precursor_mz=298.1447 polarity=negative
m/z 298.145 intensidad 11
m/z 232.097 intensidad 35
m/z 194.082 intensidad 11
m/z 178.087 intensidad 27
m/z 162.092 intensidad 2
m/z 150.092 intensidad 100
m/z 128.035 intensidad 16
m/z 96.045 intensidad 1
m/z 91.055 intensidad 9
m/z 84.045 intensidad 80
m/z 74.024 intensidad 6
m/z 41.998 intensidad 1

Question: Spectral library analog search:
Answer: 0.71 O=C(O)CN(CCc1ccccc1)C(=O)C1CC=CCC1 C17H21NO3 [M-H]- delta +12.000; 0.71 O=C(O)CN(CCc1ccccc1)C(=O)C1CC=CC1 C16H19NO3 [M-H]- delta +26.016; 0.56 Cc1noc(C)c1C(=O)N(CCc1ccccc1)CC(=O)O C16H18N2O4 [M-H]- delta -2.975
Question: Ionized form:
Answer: [M-H]-
Question: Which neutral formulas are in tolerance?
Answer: C18H21NO3 (-0.6 ppm), C12H27Cl2N3O (-3.8 ppm), C15H22FNO4 (-4.4 ppm); 15 CHNOPSFCl formulas within 5 ppm
Question: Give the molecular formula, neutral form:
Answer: C18H21NO3
Question: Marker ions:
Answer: 74.024 = glycinate
Question: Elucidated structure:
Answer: c1(CCN(CC(=O)O)C(=O)C2CC3C=CC2C3)ccccc1
Question: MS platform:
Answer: Orbitrap ID-X
Question: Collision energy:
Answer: NCE 30
